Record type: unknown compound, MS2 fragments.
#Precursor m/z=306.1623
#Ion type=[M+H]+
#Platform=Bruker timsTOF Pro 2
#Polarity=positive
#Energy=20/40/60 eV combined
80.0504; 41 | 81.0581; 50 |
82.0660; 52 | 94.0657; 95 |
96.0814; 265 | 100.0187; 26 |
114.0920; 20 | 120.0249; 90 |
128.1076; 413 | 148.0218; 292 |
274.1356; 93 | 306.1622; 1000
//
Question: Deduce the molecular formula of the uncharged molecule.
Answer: C16H20FN3O2
Question: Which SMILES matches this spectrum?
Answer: C(C1CC(OC)CN1C)N(C)C(=O)c1ccc(F)c(C#N)c1
